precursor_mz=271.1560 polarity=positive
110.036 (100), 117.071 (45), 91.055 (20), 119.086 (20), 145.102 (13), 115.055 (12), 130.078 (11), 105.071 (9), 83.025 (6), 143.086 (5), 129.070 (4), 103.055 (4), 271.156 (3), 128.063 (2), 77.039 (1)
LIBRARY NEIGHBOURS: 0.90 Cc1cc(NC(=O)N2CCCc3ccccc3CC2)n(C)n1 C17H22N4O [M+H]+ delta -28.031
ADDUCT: [M+H]+
FORMULA: C15H18N4O
GROUPS: amide; benzene ring
SMILES: Cn1cnc(C(=O)N2CCCc3ccccc3CC2)n1
INSTRUMENT: Bruker timsTOF Pro 2
COLLISION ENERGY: 40 eV
CCS: 157.4
